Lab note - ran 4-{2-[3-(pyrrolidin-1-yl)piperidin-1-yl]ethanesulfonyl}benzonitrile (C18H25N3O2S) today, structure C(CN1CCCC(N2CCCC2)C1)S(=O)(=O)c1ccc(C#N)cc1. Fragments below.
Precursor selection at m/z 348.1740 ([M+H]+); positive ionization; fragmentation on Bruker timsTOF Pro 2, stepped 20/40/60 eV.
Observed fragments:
68.050 <2> [C4H6N+]  82.065 <8> [C5H8N+]  83.073 <27> [C5H9N+]  96.081 <20> [C6H10N+]  102.034 <3> [C7H4N+]  110.097 <31> [C7H12N+]  111.104 <17> [C7H13N+]  165.997 <2> [C7H4NO2S+]  223.054 <13>  249.070 <2> [C12H13N2O2S+]  277.101 <100> [C14H17N2O2S+]  279.099 <8>  348.175 <87> [C18H26N3O2S+]
Collision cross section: 181.4
